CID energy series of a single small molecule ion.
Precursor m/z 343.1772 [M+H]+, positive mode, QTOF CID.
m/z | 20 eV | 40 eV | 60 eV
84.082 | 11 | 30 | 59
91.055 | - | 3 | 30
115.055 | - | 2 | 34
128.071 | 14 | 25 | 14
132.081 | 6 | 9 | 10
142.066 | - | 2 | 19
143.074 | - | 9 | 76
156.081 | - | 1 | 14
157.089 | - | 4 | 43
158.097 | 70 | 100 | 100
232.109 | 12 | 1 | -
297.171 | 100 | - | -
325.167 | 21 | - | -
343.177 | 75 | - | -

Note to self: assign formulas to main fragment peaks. 325.167 C18H21N4O2+, 297.171 C17H21N4O+, 128.071 C6H10NO2+, 91.055 C7H7+, 84.082 C5H10N+
Composition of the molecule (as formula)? C18H22N4O3
Deduced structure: Cc1ccc(-n2nnc(CC(=O)N3CCCCC3C(=O)O)c2C)cc1
Name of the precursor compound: 1-{2-[5-methyl-1-(4-methylphenyl)-1H-1,2,3-triazol-4-yl]acetyl}piperidine-2-carboxylic acid
